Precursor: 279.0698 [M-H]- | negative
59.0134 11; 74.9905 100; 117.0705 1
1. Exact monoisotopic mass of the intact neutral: 280.0769
2. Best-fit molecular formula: C14H16O4S
3. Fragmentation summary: 74.9905 C2H3OS-; 59.0134 C2H3O2-
4. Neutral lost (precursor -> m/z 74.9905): C12H12O3
5. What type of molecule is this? Organic oxygen compounds > Organooxygen compounds > Carbonyl compounds
6. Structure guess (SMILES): CC(=O)SCC(CC(=O)c1ccc(C)cc1)C(=O)O
7. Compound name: Esonarimod
8. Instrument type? Orbitrap ID-X
9. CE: 60% (normalized)
